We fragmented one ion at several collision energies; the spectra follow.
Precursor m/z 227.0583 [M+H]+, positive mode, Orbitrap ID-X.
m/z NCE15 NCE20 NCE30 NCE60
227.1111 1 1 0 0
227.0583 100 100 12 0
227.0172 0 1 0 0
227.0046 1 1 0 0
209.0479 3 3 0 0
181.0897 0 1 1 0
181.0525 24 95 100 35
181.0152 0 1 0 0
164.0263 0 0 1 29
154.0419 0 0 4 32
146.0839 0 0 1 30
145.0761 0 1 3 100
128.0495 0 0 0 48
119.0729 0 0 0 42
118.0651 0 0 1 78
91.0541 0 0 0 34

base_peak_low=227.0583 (C10H12ClN2O2+); base_peak_high=145.0761 (C9H9N2+)
{"formula": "C10H11ClN2O2", "smiles": "O=C(O)c1ccc(Cl)c(N2CCCC2)n1"}
